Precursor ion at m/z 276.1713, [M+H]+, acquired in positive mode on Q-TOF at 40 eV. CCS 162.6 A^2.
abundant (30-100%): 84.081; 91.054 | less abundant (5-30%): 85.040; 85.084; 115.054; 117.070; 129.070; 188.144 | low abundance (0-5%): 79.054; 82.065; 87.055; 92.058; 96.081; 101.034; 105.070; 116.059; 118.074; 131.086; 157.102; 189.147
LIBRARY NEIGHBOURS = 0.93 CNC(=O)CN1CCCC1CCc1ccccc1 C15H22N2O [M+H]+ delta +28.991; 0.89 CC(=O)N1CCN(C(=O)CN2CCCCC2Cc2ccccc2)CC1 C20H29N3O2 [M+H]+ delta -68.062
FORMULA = C15H21N3O2
PRECURSOR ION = C15H22N3O2+
FRAGMENTS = 188.144 C13H18N+, 129.070 C10H9+, 117.070 C9H9+, 115.054 C9H7+, 105.070 C8H9+, 91.054 C7H7+, 85.040 C3H5N2O+, 84.081 C5H10N+
SMILES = c1(CCC2CCCN2CC(=O)NC(N)=O)ccccc1
NAME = {2-[2-(2-phenylethyl)pyrrolidin-1-yl]acetyl}urea
